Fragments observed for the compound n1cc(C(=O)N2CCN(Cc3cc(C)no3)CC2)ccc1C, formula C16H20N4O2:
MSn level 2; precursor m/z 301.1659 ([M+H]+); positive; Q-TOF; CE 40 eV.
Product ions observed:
{120.045, 100}  {92.050, 53}  {122.060, 8}  {218.129, 6}  {163.087, 6}  {96.044, 4}
{189.103, 2}  {94.064, 2}  {65.038, 2}
Collision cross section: 166.2
